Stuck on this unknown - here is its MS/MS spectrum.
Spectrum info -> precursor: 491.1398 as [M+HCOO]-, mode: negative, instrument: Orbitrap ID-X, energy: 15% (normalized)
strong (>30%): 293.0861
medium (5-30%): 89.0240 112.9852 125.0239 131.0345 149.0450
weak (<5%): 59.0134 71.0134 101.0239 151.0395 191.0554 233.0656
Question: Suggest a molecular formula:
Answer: C19H26O12
Question: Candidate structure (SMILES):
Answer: COC(=O)c1ccccc1OC1OC(COC2OCC(O)C(O)C2O)C(O)C(O)C1O
Question: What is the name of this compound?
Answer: Gaultherin
Question: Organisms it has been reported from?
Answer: Paeonia tenuifolia, Paeonia anomala, Gaultheria pyroloides and others
